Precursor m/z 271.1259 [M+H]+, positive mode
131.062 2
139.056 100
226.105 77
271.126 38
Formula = C13H16F2N2O2
Fragments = 226.105 C12H14F2NO+, 139.056 C8H8FO+
Neutral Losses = CH3NO (formamide (or NH3 + CO)) to 226.105
Smiles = COc1cccc(CN2CC(F)CC2C(N)=O)c1F
Instrument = Bruker timsTOF Pro 2
Collision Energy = 20 eV
Ccs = 156.1
